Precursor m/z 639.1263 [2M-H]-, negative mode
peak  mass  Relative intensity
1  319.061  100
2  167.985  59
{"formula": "C10H11F3N6OS", "precursor_ion": "C20H21F6N12O2S2-", "rdbe": "7", "smiles": "CCCn1cc(NC(=O)Nc2nnc(C(F)(F)F)s2)cn1", "name": "3-(1-propyl-1H-pyrazol-4-yl)-1-[5-(trifluoromethyl)-1,3,4-thiadiazol-2-yl]urea", "instrument": "Bruker timsTOF Pro 2", "collision_energy": "20/40/60 eV combined", "ccs": "245.8"}
